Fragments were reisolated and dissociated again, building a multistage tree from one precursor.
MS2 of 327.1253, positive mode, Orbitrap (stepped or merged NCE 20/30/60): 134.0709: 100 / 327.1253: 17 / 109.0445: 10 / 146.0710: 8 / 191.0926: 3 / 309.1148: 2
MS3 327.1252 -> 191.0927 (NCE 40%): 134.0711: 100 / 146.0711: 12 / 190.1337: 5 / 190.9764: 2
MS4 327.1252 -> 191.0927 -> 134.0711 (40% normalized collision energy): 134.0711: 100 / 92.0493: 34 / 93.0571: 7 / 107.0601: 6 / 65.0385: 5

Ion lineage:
C17H16FN4O2+ -(C8H5FO)-> C9H11N4O+ -(C2H3NO)-> C7H8N3+
Question: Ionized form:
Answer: [M+H]+
Question: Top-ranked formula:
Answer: C17H15FN4O2
Question: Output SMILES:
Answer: Fc1ccccc1CC(=O)NCC(=O)Nc1nc2ccccc2[nH]1
Question: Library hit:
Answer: N-{[(1H-1,3-BENZODIAZOL-2-YL)CARBAMOYL]METHYL}-2-(2-FLUOROPHENYL)ACETAMIDE
